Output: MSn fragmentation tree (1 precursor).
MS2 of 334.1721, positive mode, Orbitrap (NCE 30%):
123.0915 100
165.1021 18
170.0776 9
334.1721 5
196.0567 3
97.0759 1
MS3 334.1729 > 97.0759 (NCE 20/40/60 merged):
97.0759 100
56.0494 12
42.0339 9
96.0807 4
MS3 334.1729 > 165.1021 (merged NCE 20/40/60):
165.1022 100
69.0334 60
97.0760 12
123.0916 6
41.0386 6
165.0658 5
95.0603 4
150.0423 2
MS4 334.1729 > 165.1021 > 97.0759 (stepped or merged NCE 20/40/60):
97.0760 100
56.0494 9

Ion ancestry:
C18H22F2N3O+ -(C13H13F2NO)-> C5H9N2+
C18H22F2N3O+ -(C9H9F2N)-> C9H13N2O+ -(C4H4O)-> C5H9N2+
1. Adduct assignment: [M+H]+
2. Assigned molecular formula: C18H21F2N3O
3. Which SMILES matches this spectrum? Cc1n[nH]c(C)c1C(C)CC(=O)N1CCc2c(F)ccc(F)c2C1
